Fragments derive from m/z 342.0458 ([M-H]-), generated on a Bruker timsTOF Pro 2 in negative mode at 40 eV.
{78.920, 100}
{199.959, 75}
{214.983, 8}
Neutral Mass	343.0532
Formula	C13H18BrN3O3
Fragments	214.983 C7H8BrN2O-; 199.959 C6H5BrN2O-; 78.920 Br-
Smiles	COc1ncc(NC(=O)NC2CC(CO)C2)c(C)c1Br
Name	1-(5-bromo-6-methoxy-4-methylpyridin-3-yl)-3-[(1s,3s)-3-(hydroxymethyl)cyclobutyl]urea
